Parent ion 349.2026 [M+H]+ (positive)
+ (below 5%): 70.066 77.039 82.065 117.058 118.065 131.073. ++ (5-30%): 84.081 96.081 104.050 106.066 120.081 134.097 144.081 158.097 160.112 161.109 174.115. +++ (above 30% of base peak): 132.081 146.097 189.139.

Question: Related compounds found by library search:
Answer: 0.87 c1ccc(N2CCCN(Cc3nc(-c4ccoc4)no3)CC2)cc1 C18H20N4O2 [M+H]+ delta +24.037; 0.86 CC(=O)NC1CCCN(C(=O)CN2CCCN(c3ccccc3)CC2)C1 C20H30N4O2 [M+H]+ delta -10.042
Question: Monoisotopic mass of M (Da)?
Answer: 348.1950
Question: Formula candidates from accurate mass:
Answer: C21H24N4O (+0.9 ppm), C14H29N4O4P (+7.7 ppm), C10H24N10O4 (-8.3 ppm), C21H29FOS (+8.6 ppm); 36 CHNOPSFCl formulas within 10 ppm
Question: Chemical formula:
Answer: C21H24N4O
Question: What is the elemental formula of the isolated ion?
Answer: C21H25N4O+
Question: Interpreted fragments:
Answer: 189.139 C12H17N2+, 174.115 C11H14N2+, 158.097 C11H12N+, 146.097 C10H12N+, 144.081 C10H10N+, 132.081 C9H10N+, 120.081 C8H10N+, 84.081 C5H10N+
Question: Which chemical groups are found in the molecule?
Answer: tertiary amine; aniline nitrogen; benzene ring; pyrimidine
Question: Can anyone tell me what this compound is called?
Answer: 3-methyl-2-[(4-phenyl-1,4-diazepan-1-yl)methyl]-3,4-dihydroquinazolin-4-one
Question: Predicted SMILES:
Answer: Cn1c(CN2CCCN(c3ccccc3)CC2)nc2ccccc2c1=O
Question: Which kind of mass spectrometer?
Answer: Bruker timsTOF Pro 2
Question: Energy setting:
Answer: 40 eV
Question: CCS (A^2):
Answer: 180.2
